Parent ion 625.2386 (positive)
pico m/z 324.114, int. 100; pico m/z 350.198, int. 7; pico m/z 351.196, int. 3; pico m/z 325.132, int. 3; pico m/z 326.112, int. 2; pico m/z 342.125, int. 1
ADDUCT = [2M+Na]+
FORMULA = C16H19N3OS
INSTRUMENT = Bruker timsTOF Pro 2
COLLISION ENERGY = 20 eV
CCS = 251.3
